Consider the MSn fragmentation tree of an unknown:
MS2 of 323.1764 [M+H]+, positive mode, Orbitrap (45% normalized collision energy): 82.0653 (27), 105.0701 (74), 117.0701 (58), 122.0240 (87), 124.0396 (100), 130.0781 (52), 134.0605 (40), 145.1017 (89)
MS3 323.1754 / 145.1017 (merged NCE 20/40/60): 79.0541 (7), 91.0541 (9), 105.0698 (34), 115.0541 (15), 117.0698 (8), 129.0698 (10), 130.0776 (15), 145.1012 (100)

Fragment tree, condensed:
C20H23N2O2+, minus C9H10N2O2 gives C11H13+
Formula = C20H22N2O2
Smiles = Cc1ccccc1C1CC(N(C(=O)c2cncc(O)c2)C2CC2)C1
